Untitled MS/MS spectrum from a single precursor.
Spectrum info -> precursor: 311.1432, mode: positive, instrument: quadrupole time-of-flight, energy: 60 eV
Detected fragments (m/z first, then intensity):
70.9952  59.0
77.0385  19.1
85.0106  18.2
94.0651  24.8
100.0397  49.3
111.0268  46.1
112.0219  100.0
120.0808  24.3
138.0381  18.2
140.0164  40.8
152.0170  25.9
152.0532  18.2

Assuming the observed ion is [M+H]+, M is 311.1432 - 1.0073 = 310.1359 Da.
The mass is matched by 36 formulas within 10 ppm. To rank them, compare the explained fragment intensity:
C15H22N2O3S +2.6 ppm, 100%
C9H23N6O2PS +5.9 ppm, 94%
C8H19FN8O2S +7.6 ppm, 94%
C13H19FN6S -5.4 ppm, 83%
Fragment-based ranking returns C15H22N2O3S; error = +2.6 ppm, RDBE = 6.
Major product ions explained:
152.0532 C8H10NS+, loss of C7H13NO3
152.0170 C7H6NOS+, loss of C8H17NO2
140.0164 C6H6NOS+, loss of C9H17NO2
138.0381 C7H8NS+, loss of C8H15NO3
112.0219 C5H6NS+, loss of C10H17NO3
100.0397 C4H6NO2+, loss of C11H17NOS
Which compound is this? 5-[(3R)-3-methoxypyrrolidine-1-carbonyl]-4-methyl-2-(oxan-3-yl)-1,3-thiazole, C15H22N2O3S, SMILES C1CCOCC1c1nc(C)c(C(=O)N2CCC(OC)C2)s1.
